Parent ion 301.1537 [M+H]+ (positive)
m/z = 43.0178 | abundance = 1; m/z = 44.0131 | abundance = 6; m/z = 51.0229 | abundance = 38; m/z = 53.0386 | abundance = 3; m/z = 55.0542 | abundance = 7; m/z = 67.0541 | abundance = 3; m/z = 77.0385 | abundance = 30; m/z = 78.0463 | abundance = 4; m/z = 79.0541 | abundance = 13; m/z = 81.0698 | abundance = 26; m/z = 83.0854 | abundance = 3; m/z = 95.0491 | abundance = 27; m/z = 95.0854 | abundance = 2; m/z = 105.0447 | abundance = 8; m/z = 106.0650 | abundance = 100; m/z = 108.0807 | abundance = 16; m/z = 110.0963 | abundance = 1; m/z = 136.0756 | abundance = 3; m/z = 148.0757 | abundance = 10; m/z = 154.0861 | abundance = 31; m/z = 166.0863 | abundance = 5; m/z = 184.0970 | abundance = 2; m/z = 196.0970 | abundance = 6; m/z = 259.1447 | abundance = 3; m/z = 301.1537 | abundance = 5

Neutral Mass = 300.1474
Formula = C17H20N2O3
Fragments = 154.0861 C8H12NO2+; 106.0650 C7H8N+; 95.0491 C6H7O+; 77.0385 C6H5+; 51.0229 C4H3+
Smiles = CC(=O)N(CN1C(=O)C2CCCCC2C1=O)c1ccccc1
Instrument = Orbitrap ID-X, MSn scans merged into one pseudo-MS2
Collision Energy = stepped or merged NCE 20/30/40/60
